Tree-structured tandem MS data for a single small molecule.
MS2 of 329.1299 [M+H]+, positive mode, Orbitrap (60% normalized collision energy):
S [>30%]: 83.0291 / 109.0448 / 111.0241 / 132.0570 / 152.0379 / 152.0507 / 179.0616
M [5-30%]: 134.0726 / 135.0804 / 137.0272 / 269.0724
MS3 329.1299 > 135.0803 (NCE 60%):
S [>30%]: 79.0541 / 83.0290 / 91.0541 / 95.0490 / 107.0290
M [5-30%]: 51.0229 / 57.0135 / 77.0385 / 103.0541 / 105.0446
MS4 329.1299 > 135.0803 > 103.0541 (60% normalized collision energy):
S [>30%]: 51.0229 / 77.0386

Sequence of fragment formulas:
C18H18FN2O3+ -(C9H7FN2O2)-> C9H11O+ -(CH4O)-> C8H7+
formula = C18H17FN2O3
smiles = COc1ccc(C2CN(c3nc4ccc(F)cc4o3)CCO2)cc1
